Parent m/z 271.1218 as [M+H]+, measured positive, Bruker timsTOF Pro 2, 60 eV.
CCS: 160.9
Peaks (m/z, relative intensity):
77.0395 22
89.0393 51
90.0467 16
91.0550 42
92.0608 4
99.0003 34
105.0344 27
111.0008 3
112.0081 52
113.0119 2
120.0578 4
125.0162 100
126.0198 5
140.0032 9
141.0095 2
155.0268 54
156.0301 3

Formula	C13H19ClN2O2
Smiles	c1cc(OC)cc(CNC(C)(CC)C(N)=O)c1Cl
